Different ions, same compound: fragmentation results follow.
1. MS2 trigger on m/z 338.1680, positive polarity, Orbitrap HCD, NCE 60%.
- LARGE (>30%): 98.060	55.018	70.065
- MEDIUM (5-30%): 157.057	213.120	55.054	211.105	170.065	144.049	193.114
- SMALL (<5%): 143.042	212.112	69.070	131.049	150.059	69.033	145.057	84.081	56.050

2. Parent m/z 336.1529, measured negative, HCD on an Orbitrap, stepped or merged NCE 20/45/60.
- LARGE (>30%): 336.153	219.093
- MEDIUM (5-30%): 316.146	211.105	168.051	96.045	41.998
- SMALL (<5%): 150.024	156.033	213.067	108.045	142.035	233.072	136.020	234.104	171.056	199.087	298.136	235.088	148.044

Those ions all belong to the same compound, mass 337.1607 from 338.1680 as [M+H]+, 337.1602 from 336.1529 as [M-H]-.
- So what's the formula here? C17H21F2N3O2
- Interpreted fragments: from the [M+H]+ precursor, 213.120 C11H15F2N2+, 157.057 C7H7F2N2+, 98.060 C5H8NO+, 70.065 C4H8N+, 55.018 C3H3O+
- SMILES: O=C1CCCC(C(=O)Nc2cc(F)c(F)cc2N2CCCCC2)N1
